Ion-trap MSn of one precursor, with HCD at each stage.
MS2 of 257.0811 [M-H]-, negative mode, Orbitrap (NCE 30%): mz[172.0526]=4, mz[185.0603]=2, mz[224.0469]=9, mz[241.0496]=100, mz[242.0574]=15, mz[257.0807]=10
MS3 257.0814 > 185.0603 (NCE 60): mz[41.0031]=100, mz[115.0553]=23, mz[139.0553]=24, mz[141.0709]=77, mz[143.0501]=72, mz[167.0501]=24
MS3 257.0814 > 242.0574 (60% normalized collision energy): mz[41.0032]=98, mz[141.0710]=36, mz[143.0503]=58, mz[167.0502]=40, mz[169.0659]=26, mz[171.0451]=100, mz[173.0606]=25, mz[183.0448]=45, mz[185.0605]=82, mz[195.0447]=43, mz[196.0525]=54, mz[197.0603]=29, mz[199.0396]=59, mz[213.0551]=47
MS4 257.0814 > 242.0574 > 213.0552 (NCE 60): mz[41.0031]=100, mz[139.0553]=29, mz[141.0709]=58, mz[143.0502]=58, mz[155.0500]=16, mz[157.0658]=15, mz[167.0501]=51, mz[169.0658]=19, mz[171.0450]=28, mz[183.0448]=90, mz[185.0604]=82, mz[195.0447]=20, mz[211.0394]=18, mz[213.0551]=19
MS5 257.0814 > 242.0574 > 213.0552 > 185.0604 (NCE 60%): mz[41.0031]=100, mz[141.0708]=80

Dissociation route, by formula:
C15H13O4- -(CH3)-> C14H10O4- -(CHO)-> C13H9O3- -(CO)-> C12H9O2-
formula	C15H14O4
class	Phenylpropanoids and polyketides > Stilbenes
name	Isorhapontigenin
smiles	COc1cc(C=Cc2cc(O)cc(O)c2)ccc1O
reported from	Picea glauca, Gnetum parvifolium, Gnetum klossii and others
